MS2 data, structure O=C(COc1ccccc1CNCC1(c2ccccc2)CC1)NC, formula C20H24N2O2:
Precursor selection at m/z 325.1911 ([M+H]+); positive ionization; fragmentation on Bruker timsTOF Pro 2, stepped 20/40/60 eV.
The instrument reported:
No., mass, RA
1, 72.045, 8
2, 91.054, 38
3, 103.055, 30
4, 107.049, 38
5, 131.086, 43
6, 178.087, 77
7, 195.113, 14
8, 325.192, 100
